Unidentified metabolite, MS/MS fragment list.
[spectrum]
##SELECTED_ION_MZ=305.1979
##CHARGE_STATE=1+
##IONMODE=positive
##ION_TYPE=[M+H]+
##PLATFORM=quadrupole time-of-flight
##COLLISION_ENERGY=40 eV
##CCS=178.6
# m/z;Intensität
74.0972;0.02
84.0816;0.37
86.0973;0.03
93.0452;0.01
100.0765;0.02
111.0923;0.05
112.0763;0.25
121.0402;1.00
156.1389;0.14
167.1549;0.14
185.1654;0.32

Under [M+H]+, neutral M equals 305.1979 - 1.0073 = 304.1906 Da.
There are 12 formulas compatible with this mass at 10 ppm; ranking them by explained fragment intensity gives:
C16H24N4O2 +2.3 ppm, 100%
C11H25ClN8 +5.1 ppm, 68%
C13H25FN4O3 -1.5 ppm, 57%
Checked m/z 100.0765 again - fits C5H10NO+ under C16H24N4O2, nothing fits under C11H25ClN8.
Fragment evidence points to C16H24N4O2; deviation +2.3 ppm, 7 rings plus double bonds.
Which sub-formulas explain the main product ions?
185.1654 C10H21N2O+, loss of C6H4N2O
167.1549 C10H19N2+, loss of C6H6N2O2
156.1389 C9H18NO+, loss of C7H7N3O
121.0402 C6H5N2O+, loss of C10H20N2O
112.0763 C6H10NO+, loss of C10H15N3O
111.0923 C6H11N2+, loss of C10H14N2O2
84.0816 C5H10N+, loss of C11H15N3O2; tetrahydropyridinium (piperidine type)
Observed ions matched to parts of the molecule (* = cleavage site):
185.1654 *N1CCCC(C(=O)NCC(C)C)C1
121.0402 *C(=O)Nc1ccncc1
84.0816 *C1CCCN(*)C1
Our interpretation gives N3-(2-methylpropyl)-N1-(pyridin-4-yl)piperidine-1,3-dicarboxamide (C16H24N4O2): N1(C(=O)Nc2ccncc2)CCCC(C(=O)NCC(C)C)C1
